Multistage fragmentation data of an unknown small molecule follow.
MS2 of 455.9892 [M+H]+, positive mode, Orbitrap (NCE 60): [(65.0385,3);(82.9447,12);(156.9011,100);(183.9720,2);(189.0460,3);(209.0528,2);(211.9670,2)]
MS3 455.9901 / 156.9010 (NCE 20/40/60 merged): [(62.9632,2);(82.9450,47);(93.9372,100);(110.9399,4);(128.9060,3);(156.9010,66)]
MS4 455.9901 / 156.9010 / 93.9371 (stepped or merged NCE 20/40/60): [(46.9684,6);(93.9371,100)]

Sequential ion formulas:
C16H12Cl3F3N3O3+, minus C13H12F3N3O2 gives C3Cl3O+, minus CClO gives C2Cl2+
{"formula": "C16H11Cl3F3N3O3", "smiles": "CCOC(=O)c1cnn(-c2ccc(NC(=O)C(Cl)=C(Cl)Cl)cc2)c1C(F)(F)F", "name": "Pyr3"}
